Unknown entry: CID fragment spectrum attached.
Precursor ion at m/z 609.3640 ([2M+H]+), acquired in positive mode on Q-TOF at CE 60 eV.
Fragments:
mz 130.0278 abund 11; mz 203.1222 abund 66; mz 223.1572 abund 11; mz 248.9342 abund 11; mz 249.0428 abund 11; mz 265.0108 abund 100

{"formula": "C17H24N2O3", "smiles": "O=C(c1ccccc1COC1CCOCC1)N1CCNCC1"}
